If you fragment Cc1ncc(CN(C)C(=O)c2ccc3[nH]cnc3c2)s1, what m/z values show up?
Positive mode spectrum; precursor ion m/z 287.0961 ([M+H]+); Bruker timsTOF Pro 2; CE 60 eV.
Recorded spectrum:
Big peaks [over 30%]: m/z 90.0342	117.0450	145.0428
Mid-size peaks [5 to 30%]: m/z 100.0220
Small peaks [up to 5%]: m/z 70.9957	112.0218	119.0597
